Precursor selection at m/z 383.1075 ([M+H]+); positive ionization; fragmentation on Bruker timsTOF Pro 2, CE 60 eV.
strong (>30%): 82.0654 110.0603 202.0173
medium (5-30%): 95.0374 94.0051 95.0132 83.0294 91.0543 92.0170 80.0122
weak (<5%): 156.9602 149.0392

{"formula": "C17H19FN2O5S", "smiles": "CN(C)S(=O)(=O)c1cc(C(=O)Nc2ccc(F)cc2OCC2CC2)co1"}
